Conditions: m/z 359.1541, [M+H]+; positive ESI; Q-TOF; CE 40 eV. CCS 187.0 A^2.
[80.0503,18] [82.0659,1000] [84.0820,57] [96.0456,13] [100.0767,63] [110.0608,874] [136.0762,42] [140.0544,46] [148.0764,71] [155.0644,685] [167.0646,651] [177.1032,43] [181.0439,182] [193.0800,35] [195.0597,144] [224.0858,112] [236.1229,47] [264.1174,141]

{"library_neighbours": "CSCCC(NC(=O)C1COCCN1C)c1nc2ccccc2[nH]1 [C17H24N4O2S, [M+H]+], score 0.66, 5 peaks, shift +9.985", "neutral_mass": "358.1463", "formula": "C18H22N4O2S", "precursor_ion": "C18H23N4O2S+", "fragments": "264.1174 C13H18N3OS+; 224.0858 C10H14N3OS+; 195.0597 C9H11N2OS+; 181.0439 C8H9N2OS+; 167.0646 C8H11N2S+; 155.0644 C7H11N2S+; 110.0608 C6H8NO+; 82.0659 C5H8N+", "smiles": "O=C(CN1CCC(Oc2ccccn2)C1)Nc1nc2c(s1)CCCC2"}
